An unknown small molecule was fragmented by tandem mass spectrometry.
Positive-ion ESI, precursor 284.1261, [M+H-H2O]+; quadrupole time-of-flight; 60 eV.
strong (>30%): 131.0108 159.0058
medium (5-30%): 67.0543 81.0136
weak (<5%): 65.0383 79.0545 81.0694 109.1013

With [M+H-H2O]+ as the ion type, we get M = 284.1261 + 17.0033 = 301.1294.
Elemental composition C15H18F3NO2 (+1.4 ppm, RDBE 6), picked from 34 formulas within 10 ppm.
Subformula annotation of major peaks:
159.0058 C7H2F3O+, loss of C8H15N
131.0108 C6H2F3+, loss of C9H15NO
81.0694 C6H9+, loss of C9H8F3NO
79.0545 C6H7+, loss of C9H10F3NO
67.0543 C5H7+, loss of C10H10F3NO
Substructure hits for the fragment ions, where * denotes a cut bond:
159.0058 *C(=O)c1c(F)cc(F)cc1F
131.0108 *c1c(F)cc(F)cc1F
Annotation: CC1(CNC(=O)c2c(F)cc(F)cc2F)CCCCC1O, C15H18F3NO2
